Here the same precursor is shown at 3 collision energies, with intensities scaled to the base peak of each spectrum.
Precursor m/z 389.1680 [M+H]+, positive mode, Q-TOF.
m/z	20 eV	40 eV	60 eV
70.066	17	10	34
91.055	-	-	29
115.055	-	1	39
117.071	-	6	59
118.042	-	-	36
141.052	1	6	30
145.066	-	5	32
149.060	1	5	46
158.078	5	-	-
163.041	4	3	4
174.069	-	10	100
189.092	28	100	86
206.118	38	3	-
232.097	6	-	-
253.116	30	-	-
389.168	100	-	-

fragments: 253.116 C13H15F2N2O+, 149.060 C9H9O2+, 141.052 C8H7F2+, 70.066 C4H8N+
formula: C21H22F2N2O3
smiles: O=C(NCc1ccc(C(F)F)cc1)N1CCCC1c1cccc2c1OCCO2
